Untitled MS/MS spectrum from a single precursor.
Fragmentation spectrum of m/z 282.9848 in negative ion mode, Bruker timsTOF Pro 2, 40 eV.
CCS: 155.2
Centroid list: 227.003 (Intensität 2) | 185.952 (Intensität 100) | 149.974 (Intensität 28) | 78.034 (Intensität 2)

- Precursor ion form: [M-H]-
- What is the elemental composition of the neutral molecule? C12H7Cl2FN2O
- Any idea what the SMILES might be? N(C(=O)c1cccnc1)c1cc(Cl)c(Cl)cc1F
